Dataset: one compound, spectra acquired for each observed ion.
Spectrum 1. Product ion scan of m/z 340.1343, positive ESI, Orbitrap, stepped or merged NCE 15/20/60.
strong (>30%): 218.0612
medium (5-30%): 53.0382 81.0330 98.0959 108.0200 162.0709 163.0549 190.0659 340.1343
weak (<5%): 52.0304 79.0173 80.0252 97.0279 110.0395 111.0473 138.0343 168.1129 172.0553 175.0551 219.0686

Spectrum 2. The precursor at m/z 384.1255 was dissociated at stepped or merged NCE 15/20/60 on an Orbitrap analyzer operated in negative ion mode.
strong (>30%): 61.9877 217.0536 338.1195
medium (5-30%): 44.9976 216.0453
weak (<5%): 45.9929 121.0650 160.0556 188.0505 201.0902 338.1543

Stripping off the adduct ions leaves 339.1270 from 340.1343 as [M+H]+, 339.1273 from 384.1255 as [M+HCOO]-.
- Which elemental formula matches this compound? C20H18FNO3
- Assign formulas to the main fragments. from the [M+H]+ precursor, 218.0612 C12H9FNO2+, 190.0659 C11H9FNO+, 162.0709 C10H9FN+, 108.0200 C6H4O2+, 81.0330 C5H5O+
- Elucidated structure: c1(C(=O)Nc2ccc(F)cc2)ccc(COc2ccc(C)c(C)c2)o1
- Substance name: 5-[(3,4-dimethylphenoxy)methyl]-N-(4-fluorophenyl)furan-2-carboxamide
